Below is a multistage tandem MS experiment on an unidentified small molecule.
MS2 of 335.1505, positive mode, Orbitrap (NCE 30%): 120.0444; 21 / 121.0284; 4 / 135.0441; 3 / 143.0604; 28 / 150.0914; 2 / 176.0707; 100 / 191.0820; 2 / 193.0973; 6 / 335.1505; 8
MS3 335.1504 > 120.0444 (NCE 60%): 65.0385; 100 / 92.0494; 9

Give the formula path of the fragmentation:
C19H19N4O2+ -(C12H13N3O)-> C7H6NO+
Q: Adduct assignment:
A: [M+H]+
Q: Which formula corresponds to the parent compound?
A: C19H18N4O2
Q: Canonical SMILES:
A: CCC(=O)Nc1ccc(C(=O)NN=Cc2c[nH]c3ccccc23)cc1
